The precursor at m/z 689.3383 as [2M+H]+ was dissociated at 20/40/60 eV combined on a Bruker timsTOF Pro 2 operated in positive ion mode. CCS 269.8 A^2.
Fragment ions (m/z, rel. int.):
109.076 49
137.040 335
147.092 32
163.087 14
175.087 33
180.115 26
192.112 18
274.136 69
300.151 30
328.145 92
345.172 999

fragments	345.172 C18H22FN4O2+; 300.151 C17H19FN3O+; 175.087 C10H11N2O+; 137.040 C8H6FO+; 109.076 C6H9N2+
formula	C18H21FN4O2
rdbe	10
smiles	Cc1cccc(C(=O)N2CC(C(N)=O)C(c3cnn(C)c3C)C2)c1F
